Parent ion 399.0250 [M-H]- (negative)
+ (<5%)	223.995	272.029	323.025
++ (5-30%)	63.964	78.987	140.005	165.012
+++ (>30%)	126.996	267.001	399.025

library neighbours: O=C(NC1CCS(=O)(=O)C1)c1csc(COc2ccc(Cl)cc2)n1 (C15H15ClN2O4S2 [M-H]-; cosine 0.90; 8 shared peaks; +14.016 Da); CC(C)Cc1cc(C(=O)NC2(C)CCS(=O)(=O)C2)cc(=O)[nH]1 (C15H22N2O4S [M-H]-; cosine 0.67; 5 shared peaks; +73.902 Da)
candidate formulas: C13H18ClO10P (-0.8 ppm), C16H17ClN2O4S2 (+1.1 ppm), C14H10F2N4O6S (+8.4 ppm), C13H13ClN6O5S (-8.5 ppm); 262 CHNOPSFCl formulas within 10 ppm
formula: C16H17ClN2O4S2
fragments: 267.001 C11H8ClN2O2S-, 126.996 C6H4ClO-, 78.987 CH3O2S-
groups: amide, sulfone, benzene ring, thiazole, aryl chloride
smiles: c1sc(COc2ccc(Cl)cc2)nc1C(=O)NC1(C)CCS(=O)(=O)C1
name: 2-[(4-chlorophenoxy)methyl]-N-(3-methyl-1,1-dioxo-1lambda6-thiolan-3-yl)-1,3-thiazole-4-carboxamide
instrument: Bruker timsTOF Pro 2
collision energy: 20/40/60 eV combined
ccs: 197.4
